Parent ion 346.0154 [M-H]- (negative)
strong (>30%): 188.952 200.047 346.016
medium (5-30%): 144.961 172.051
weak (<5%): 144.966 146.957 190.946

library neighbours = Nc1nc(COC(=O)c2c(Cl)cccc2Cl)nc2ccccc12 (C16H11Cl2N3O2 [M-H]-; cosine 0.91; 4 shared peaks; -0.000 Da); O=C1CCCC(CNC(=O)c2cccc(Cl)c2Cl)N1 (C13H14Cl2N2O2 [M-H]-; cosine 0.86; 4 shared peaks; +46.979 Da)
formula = C16H11Cl2N3O2
precursor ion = C16H10Cl2N3O2-
smiles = c1cc(Cl)c(Cl)c(C(=O)OCc2nc(N)c3ccccc3n2)c1
name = (4-aminoquinazolin-2-yl)methyl 2,3-dichlorobenzoate
instrument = Bruker timsTOF Pro 2
collision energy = 20 eV
ccs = 176.9
